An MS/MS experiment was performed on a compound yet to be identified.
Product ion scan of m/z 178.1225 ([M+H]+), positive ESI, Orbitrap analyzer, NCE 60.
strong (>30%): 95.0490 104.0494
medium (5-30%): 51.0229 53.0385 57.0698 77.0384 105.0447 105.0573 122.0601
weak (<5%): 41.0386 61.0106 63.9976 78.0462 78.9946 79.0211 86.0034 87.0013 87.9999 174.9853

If [M+H]+ is correct, the neutral compound is 178.1225 - 1.0073 = 177.1152 Da.
Just C11H15NO matches inside 5 ppm; mass error -0.8 ppm, RDBE 5.
Observed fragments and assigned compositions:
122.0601 C7H8NO+, loss of butene (C4H8)
105.0573 C7H7N+, loss of C4H9O
104.0494 C7H6N+, loss of C4H10O
77.0384 C6H5+, loss of C5H11NO; phenyl
57.0698 C4H9+, loss of C7H7NO; butyl cation
41.0386 C3H5+, loss of C8H11NO
Assign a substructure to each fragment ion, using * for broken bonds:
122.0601 *[N+]([O-])=Cc1ccccc1
105.0573 *[N+](*)=Cc1ccccc1
104.0494 *[N+](*)=Cc1ccccc1
77.0384 *c1ccccc1
Annotated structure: n-tert-butyl-alpha-phenylnitrone (C11H15NO), CC(C)(C)[N+]([O-])=Cc1ccccc1
